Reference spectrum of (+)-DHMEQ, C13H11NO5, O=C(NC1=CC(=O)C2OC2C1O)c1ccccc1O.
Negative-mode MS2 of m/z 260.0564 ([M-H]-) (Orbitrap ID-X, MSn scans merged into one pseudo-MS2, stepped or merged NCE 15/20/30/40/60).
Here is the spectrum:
strong (>30%): 140.0352 137.0242 136.0403 122.0247 93.0344
medium (5-30%): 260.0555 242.0451 123.0086 118.0297 95.0138 94.0297 91.0188 65.0395 41.9983 41.0031
weak (<5%): 51.0238
